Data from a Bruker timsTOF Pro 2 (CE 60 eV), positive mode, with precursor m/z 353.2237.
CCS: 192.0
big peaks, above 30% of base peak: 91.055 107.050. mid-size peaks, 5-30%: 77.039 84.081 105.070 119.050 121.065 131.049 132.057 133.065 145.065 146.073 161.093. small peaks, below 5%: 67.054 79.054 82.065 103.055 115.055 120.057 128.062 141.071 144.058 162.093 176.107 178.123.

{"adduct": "[M+H]+", "formula": "C22H28N2O2", "smiles": "CC(CCc1ccccc1)NC(=O)N1CCC(c2ccc(O)cc2)CC1"}
